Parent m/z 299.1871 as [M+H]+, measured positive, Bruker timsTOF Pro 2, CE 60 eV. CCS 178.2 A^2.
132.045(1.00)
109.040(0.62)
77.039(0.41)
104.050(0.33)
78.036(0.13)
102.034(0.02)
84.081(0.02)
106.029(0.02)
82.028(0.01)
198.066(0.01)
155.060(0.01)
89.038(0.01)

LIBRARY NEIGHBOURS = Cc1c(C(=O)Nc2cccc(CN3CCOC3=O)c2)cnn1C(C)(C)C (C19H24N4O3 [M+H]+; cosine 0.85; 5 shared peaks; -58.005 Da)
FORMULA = C17H22N4O
SMILES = Cn1cc(C(=O)Nc2cccc(CN3CCCCC3)c2)cn1
